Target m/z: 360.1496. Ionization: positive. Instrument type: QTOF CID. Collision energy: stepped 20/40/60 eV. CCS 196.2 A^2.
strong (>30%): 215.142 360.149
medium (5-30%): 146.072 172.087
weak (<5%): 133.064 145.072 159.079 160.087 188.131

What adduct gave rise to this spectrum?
[M+H]+
Formula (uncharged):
C17H21N5O2S
Can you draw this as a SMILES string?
Cn1cc(S(=O)(=O)Nc2ccc3[nH]c(C4CCCCC4)nc3c2)cn1
